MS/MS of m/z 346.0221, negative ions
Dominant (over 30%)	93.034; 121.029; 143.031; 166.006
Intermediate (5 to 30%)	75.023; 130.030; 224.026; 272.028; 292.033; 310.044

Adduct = [M+Cl]-
Candidate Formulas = C16H10FN3OS (-0.5 ppm), C15H12ClF2NO2 (+0.8 ppm), C10H10ClN7O3 (-2.1 ppm), C7H10F5N3O5 (-4.4 ppm); 31 CHNOPSFCl formulas within 5 ppm
Formula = C15H12ClF2NO2
Fragments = 310.044 C15H11ClF2NO2-; 292.033 C15H9ClF2NO-; 272.028 C15H8ClFNO-; 121.029 C7H5O2-; 93.034 C6H5O-
Neutral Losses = ClH (hydrogen chloride) to 310.044
Groups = amide; benzene ring; aryl chloride
Smiles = Cc1ccc(Cl)cc1NC(=O)c1ccc(OC(F)F)cc1
Name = N-(5-chloro-2-methylphenyl)-4-(difluoromethoxy)benzamide
Instrument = Orbitrap ID-X
Collision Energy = NCE 60%
